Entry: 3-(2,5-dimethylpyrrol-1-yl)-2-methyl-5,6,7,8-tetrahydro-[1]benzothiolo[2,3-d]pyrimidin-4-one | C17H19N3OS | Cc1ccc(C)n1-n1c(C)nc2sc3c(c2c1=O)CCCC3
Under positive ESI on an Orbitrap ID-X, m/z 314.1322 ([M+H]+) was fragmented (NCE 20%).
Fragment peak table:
42.0338 : 2%, 53.0384 : 3% (C4H5+), 82.0649 : 3% (C5H8N+), 94.0648 : 100% (C6H8N+), 95.0726 : 3% (C6H9N+), 219.0584 : 4% (C11H11N2OS+), 220.0662 : 12% (C11H12N2OS+), 221.0742 : 55% (C11H13N2OS+), 314.1317 : 55% (C17H20N3OS+)
